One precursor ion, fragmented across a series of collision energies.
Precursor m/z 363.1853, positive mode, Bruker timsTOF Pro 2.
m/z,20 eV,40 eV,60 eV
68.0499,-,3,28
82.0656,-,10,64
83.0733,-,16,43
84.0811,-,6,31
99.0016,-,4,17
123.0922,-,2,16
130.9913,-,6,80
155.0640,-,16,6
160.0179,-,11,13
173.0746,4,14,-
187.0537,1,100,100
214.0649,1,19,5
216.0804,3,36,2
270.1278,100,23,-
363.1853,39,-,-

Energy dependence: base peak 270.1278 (C12H20N3O2S+) at low CE -> 187.0537 (C7H11N2O2S+) at high CE.
What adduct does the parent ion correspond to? [M+H]+. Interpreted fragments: 270.1278 C12H20N3O2S+; 216.0804 C8H14N3O2S+; 187.0537 C7H11N2O2S+; 155.0640 C7H11N2S+; 130.9913 C3H3N2O2S+; 123.0922 C7H11N2+; 99.0016 C3H3N2S+; 84.0811 C5H10N+. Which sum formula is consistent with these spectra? C18H26N4O2S. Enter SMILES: CC(C)Cn1cnc(S(=O)(=O)N2CCCC(Nc3ccccc3)C2)c1. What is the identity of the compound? 1-{[1-(2-methylpropyl)-1H-imidazol-4-yl]sulfonyl}-N-phenylpiperidin-3-amine.
